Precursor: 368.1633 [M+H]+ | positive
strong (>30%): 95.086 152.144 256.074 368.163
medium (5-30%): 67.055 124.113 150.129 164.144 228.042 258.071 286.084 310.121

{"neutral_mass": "367.1550", "candidate_formulas": "C20H22ClN5 (-1.0 ppm), C12H25F4N3O3S (+2.0 ppm), C18H26FN3S2 (+2.2 ppm), C19H26ClNO4 (+2.7 ppm), C19H27Cl2N3 (-5.9 ppm); 72 CHNOPSFCl formulas within 10 ppm", "formula": "C19H26ClNO4", "fragments": "256.074 C12H15ClNO3+, 152.144 C10H18N+, 95.086 C7H11+", "smiles": "c1cc(OCCN2CC(C)OC3(CCCCC3)C2)c(Cl)cc1C(=O)O", "instrument": "Bruker timsTOF Pro 2", "collision_energy": "40 eV", "ccs": "188.7"}
